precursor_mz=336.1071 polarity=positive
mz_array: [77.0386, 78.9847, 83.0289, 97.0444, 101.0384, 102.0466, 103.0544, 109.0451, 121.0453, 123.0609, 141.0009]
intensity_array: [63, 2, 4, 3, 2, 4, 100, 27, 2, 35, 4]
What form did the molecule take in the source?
[M+H]+
Provide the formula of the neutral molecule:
C17H18FNO3S
Which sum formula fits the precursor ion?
C17H19FNO3S+
Determine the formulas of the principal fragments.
123.0609 C8H8F+; 103.0544 C8H7+; 77.0386 C6H5+
Please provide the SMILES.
O=C(CCc1cccc(F)c1)NCCS(=O)(=O)c1ccccc1
Instrument:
Bruker timsTOF Pro 2
Collision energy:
60 eV
Collision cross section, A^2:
171.7
